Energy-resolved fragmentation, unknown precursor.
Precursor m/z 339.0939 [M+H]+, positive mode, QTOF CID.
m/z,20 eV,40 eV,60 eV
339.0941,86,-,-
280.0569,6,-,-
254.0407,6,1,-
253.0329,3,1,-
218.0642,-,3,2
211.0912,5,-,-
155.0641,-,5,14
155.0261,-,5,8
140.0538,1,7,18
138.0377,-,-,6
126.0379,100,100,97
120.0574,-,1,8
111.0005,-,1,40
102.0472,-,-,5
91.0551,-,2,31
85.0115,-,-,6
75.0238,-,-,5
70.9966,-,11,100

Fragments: 155.0641 C7H11N2S+; 140.0538 C7H10NS+; 126.0379 C6H8NS+; 91.0551 C7H7+
Formula: C16H19ClN2O2S
Smiles: CCc1nc(CN(C)C(=O)C(C)Oc2cccc(Cl)c2)cs1
Name: 2-(3-chlorophenoxy)-N-[(2-ethyl-1,3-thiazol-4-yl)methyl]-N-methylpropanamide
